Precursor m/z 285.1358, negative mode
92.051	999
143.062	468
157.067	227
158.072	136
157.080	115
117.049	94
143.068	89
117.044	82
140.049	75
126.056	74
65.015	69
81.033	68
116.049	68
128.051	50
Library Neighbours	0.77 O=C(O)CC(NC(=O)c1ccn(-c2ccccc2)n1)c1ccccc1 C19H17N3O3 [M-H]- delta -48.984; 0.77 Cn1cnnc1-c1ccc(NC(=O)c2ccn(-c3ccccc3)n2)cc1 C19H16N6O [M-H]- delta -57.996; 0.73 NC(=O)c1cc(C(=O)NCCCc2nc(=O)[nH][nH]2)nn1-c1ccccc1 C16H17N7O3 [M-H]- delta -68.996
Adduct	[M-H]-
Formula	C15H18N4O2
Fragments	158.072 C9H8N3-, 143.062 C9H7N2-, 126.056 C6H8NO2-, 81.033 C5H5O-, 65.015 C3HN2-
Smiles	O=C(CCC)NCC(=O)Nc1ccn(-c2ccccc2)n1
Instrument	Bruker timsTOF Pro 2
Collision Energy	60 eV
Ccs	177.6
